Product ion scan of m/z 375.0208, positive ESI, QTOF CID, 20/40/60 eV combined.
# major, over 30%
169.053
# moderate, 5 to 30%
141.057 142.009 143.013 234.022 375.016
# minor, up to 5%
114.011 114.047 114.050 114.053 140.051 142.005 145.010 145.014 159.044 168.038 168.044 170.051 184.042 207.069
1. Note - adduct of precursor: [M+H]+
2. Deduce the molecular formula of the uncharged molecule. C17H11ClN2O4S
3. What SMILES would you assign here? O=C1Nc2ccc(S(=O)(=O)Nc3cc(Cl)ccc3O)c3cccc1c23
